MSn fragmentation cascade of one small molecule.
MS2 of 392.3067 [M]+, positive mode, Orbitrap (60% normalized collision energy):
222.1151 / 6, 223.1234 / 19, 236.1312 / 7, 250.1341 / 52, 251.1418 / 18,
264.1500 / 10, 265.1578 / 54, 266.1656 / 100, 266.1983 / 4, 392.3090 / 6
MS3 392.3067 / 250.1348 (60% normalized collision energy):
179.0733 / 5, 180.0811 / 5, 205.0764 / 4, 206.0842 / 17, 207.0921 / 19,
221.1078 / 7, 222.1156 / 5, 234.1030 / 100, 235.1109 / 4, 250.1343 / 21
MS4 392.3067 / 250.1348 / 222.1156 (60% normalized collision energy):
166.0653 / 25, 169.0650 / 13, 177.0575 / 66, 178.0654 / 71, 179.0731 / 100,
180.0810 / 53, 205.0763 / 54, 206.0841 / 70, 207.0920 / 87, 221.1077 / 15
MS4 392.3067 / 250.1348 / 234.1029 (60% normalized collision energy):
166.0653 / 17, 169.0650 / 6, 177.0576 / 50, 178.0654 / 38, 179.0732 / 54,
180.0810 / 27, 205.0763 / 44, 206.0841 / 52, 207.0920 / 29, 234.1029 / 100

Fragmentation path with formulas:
C26H38N3+, minus C10H22 gives C16H16N3+, minus CH2N gives C15H14N2+
C26H38N3+, minus C10H22 gives C16H16N3+, minus CH4 gives C15H12N3+
- Formula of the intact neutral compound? C26H38N3+
- Can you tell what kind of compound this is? Benzoquinolines
- Resolved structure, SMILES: c1(N(C)C)ccc2cc3ccc(N(C)C)cc3[n+](CCCCCCCCC)c2c1
